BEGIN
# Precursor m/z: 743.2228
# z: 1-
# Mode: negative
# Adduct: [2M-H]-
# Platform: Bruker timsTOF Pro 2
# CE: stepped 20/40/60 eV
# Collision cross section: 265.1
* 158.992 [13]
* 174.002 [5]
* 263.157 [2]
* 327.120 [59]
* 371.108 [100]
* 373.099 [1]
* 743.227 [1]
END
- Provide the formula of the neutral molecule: C16H21FN2O5S
- Which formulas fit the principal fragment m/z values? 371.108 C16H20FN2O5S-; 158.992 C6H4FO2S-
- Note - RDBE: 7
- Structure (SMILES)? CC(C)C(=O)NC1CCCN(S(=O)(=O)c2cc(F)cc(C(=O)O)c2)C1
- Proper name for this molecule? 3-fluoro-5-{[3-(2-methylpropanamido)piperidin-1-yl]sulfonyl}benzoic acid
